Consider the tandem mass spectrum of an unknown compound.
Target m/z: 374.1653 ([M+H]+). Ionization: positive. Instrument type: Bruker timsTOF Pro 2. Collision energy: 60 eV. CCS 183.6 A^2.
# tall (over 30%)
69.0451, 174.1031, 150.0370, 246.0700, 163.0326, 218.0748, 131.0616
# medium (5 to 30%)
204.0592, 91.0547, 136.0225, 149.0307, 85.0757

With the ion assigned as [M+H]+, the free molecule has mass 374.1653 - 1.0073 = 373.1580.
Elemental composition C18H23N5O2S (+2.1 ppm, RDBE 10), picked from 74 formulas within 10 ppm.
Working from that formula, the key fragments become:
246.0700 C12H12N3OS+, loss of C6H12N2O
218.0748 C11H12N3S+, loss of C7H12N2O2
204.0592 C10H10N3S+, loss of C8H14N2O2
174.1031 C10H12N3+, loss of C8H12N2O2S
69.0451 C3H5N2+, loss of C15H19N3O2S
Everything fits CC(=O)N1CCN(C(=O)CSc2nnc(C)n2-c2ccc(C)cc2)CC1, a C18H23N5O2S molecule.
